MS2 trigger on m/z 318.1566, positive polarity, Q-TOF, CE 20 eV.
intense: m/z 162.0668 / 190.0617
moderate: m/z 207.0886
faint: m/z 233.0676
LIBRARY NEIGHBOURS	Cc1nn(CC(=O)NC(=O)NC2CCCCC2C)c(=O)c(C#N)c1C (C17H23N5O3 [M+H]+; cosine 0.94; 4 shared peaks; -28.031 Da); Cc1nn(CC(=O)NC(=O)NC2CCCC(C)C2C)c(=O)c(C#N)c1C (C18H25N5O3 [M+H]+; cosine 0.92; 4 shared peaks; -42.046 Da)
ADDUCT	[M+H]+
NEUTRAL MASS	317.1488
CANDIDATE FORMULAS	C8H25ClN7O2P (-0.8 ppm), C15H19N5O3 (+1.7 ppm), C13H24N3O4P (-3.5 ppm), C11H23F3N3O2P (+4.2 ppm); 31 CHNOPSFCl formulas within 10 ppm
FORMULA	C15H19N5O3
FRAGMENTS	207.0886 C9H11N4O2+; 190.0617 C9H8N3O2+; 162.0668 C8H8N3O+
RDBE	9
SMILES	Cc1nn(CC(=O)NC(=O)NC2CCCC2)c(=O)c(C#N)c1C
NAME	1-[2-(5-cyano-3,4-dimethyl-6-oxo-1,6-dihydropyridazin-1-yl)acetyl]-3-cyclopentylurea
